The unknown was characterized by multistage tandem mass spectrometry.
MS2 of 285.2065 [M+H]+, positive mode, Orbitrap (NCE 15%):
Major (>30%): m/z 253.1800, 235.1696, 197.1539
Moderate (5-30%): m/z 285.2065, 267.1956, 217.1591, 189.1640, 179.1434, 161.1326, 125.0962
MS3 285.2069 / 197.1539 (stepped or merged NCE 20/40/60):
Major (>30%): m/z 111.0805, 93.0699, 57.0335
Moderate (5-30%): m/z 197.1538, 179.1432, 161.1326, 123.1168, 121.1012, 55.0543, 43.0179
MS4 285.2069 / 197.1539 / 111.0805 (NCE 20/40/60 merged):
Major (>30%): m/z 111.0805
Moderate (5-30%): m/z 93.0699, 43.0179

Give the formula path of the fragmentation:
C16H29O4+, minus C4H8O2 gives C12H21O2+, minus C5H10O gives C7H11O+
{"formula": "C16H28O4", "smiles": "CCCCCCC1OC23OC1CCC2CCC(O)C3O"}
